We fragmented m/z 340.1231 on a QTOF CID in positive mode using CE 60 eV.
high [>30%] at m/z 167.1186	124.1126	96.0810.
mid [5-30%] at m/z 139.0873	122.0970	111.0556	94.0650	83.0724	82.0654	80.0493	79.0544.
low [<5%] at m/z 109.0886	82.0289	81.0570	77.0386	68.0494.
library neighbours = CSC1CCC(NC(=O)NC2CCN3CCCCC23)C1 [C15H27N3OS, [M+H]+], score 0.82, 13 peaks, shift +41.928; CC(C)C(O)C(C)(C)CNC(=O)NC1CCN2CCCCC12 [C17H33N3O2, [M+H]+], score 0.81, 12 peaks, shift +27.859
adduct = [M+H]+
candidate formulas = C11H22ClF4N3S (-0.3 ppm), C16H19ClFN3O2 (+2.5 ppm), C11H19F2N5O3S (-5.4 ppm), C18H18N3O2P (+6.4 ppm), C17H14FN5O2 (+7.9 ppm); 64 CHNOPSFCl formulas within 10 ppm
formula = C16H19ClFN3O2
smiles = C1CCN2CCC(NC(=O)C(=O)Nc3cc(Cl)ccc3F)C2C1
